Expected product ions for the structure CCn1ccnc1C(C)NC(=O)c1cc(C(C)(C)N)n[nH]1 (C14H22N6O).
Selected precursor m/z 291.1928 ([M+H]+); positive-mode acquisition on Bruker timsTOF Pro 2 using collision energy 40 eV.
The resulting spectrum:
95.061:366|108.069:36|123.092:1000|135.056:54
